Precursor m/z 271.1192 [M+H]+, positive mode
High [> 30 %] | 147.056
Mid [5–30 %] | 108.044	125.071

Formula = C14H14N4O2
Groups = amide, benzene ring, imidazole
Smiles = Cn1ccc(C(=O)NCc2ccc3[nH]c(=O)[nH]c3c2)c1
Instrument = Bruker timsTOF Pro 2
Collision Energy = 20 eV
Ccs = 166.9
